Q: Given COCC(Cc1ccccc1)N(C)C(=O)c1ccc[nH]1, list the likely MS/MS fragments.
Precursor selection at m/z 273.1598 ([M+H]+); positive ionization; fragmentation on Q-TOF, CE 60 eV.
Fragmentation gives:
Abundant: m/z 91.0547 [C7H7+]
Less abundant: m/z 117.0704 [C9H9+] / 115.0546 [C9H7+] / 94.0293 [C5H4NO+]
Low abundance: m/z 66.0348 [C4H4N+] / 65.0394
